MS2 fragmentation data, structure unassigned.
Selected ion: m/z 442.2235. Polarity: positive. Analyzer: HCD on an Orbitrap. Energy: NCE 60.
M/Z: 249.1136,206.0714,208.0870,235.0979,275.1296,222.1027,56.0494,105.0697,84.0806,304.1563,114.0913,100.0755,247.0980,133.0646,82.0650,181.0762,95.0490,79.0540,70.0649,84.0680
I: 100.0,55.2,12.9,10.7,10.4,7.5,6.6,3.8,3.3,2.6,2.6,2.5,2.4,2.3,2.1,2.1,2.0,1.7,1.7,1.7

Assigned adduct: [M+H]+. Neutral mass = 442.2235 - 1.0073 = 441.2162 Da.
Even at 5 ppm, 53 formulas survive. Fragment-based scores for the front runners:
C26H27N5O2 -0.6 ppm, 100%
C17H29FN9O2P -0.8 ppm, 100%
C21H28ClN9 +1.4 ppm, 97%
C23H28FN5O3 -3.2 ppm, 100%
C14H30F2N9O3P -3.4 ppm, 100%
Rather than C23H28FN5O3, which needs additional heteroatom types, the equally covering C26H27N5O2 is selected (-0.6 ppm, RDBE 16).
Explaining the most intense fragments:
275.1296 C17H15N4+, loss of C9H13NO2
249.1136 C15H13N4+, loss of C11H15NO2
235.0979 C14H11N4+, loss of C12H17NO2
208.0870 C13H10N3+, loss of C13H18N2O2
206.0714 C13H8N3+, loss of C13H20N2O2
105.0697 C8H9+, loss of C18H19N5O2
56.0494 C3H6N+, loss of C23H22N4O2
Assigned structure c1cccc(OCC(O)CN2CCN(c3nc(-c4cccnc4)nc4ccccc34)CC2)c1; molecular formula C26H27N5O2.
